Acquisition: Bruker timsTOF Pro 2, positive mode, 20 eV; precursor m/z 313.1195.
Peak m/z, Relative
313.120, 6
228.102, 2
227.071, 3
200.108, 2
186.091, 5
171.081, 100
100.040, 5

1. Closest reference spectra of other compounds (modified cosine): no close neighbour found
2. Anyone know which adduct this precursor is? [M+H]+
3. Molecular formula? C17H16N2O4
4. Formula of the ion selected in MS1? C17H17N2O4+
5. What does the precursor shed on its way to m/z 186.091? C5H5NO3
6. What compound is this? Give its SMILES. c1cc(CNC(=O)c2cc(=O)n(C)o2)cc2ccc(OC)cc12
